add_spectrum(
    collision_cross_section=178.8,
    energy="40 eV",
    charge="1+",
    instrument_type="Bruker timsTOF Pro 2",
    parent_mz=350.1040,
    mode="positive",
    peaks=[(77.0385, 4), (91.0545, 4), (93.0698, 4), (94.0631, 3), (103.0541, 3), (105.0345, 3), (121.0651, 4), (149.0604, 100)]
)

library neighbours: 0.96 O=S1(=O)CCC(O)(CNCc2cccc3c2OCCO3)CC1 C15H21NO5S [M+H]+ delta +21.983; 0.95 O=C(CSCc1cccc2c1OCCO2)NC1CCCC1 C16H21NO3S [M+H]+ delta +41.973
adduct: [M+Na]+
neutral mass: 327.1140
candidate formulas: C8H18F5N5OS (-1.4 ppm), C15H21NO5S (+2.2 ppm), C11H12F3N9 (-6.1 ppm); 48 CHNOPSFCl formulas within 10 ppm
formula: C15H21NO5S
fragments: 149.0604 C9H9O2+; 121.0651 C8H9O+; 94.0631 C4H9NNa+; 93.0698 C7H9+; 91.0545 C7H7+; 77.0385 C6H5+
groups: amide; sulfone; benzene ring
smiles: CCN(CC)C(=O)CS(=O)(=O)Cc1cccc2c1OCCO2
